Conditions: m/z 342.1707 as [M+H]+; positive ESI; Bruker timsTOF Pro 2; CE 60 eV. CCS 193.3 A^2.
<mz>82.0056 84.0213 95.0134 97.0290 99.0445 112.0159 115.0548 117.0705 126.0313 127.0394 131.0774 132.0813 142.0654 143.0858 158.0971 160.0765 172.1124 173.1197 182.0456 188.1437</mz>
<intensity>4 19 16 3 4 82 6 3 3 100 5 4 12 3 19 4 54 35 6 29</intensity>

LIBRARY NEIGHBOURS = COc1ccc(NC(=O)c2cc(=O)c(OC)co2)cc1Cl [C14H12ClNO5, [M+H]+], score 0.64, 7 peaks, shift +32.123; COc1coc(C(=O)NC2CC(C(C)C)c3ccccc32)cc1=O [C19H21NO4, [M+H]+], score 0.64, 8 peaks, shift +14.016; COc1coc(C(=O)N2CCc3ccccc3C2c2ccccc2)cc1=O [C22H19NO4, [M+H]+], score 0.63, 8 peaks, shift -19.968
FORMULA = C20H23NO4
SMILES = COc1coc(C(=O)N2CCc3ccc(C(C)(C)C)cc3C2)cc1=O
